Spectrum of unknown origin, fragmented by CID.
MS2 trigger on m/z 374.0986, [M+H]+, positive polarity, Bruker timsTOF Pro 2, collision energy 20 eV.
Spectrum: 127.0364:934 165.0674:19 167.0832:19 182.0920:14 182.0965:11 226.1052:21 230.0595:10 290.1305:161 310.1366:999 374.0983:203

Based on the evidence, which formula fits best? C15H17F2N3O4S. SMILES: Cc1noc(C2CCC(CNS(=O)(=O)Cc3ccc(F)cc3F)O2)n1.
